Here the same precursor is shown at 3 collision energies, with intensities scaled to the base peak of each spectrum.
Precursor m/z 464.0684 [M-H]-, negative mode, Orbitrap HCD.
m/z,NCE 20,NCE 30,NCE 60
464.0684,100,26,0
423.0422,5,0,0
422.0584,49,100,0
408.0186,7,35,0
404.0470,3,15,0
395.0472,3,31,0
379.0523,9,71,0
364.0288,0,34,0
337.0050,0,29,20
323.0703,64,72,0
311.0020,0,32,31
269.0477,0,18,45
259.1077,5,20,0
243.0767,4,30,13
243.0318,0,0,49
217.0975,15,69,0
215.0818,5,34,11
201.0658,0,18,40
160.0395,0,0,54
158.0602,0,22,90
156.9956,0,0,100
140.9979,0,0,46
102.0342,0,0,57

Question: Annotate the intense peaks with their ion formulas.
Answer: 422.0584 C18H17ClN3O5S-, 404.0470 C18H15ClN3O4S-, 395.0472 C17H16ClN2O5S-, 379.0523 C17H16ClN2O4S-, 243.0767 C13H11N2O3-, 217.0975 C12H13N2O2-, 215.0818 C12H11N2O2-, 102.0342 C7H4N-
Question: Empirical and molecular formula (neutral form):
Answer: C20H20ClN3O6S
Question: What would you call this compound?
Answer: N-(4-{3-[(5-CHLORO-2-METHOXYPHENYL)SULFAMOYL]-4-METHOXYPHENYL}-3-METHYL-1,2-OXAZOL-5-YL)ACETAMIDE
Question: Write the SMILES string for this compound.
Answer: COc1ccc(Cl)cc1NS(=O)(=O)c1cc(-c2c(C)noc2NC(C)=O)ccc1OC
